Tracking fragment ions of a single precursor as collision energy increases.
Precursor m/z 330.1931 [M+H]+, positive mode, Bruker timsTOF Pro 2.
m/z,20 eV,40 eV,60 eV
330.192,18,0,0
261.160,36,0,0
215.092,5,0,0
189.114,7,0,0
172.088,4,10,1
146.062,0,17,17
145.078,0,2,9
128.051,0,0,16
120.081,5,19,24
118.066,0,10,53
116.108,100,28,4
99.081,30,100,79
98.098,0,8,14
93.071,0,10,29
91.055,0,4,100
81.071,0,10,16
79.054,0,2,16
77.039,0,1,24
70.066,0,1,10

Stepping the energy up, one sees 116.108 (C6H14NO+) lose its lead to 91.055 (C7H7+).
FRAGMENTS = 261.160 C15H21N2O2+, 172.088 C10H10N3+, 146.062 C9H8NO+, 128.051 C9H6N+, 120.081 C8H10N+, 118.066 C8H8N+, 116.108 C6H14NO+, 99.081 C6H11O+
FORMULA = C17H23N5O2
SMILES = c1cc(CNC(=O)NC(C)C2CCCO2)ccc1Cn1cncn1
NAME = 3-[1-(oxolan-2-yl)ethyl]-1-({4-[(1H-1,2,4-triazol-1-yl)methyl]phenyl}methyl)urea
